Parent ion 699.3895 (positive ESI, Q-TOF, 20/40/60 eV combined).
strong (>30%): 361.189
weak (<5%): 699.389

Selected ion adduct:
[2M+Na]+
Monoisotopic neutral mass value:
338.1994
Candidate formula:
C21H26N2O2
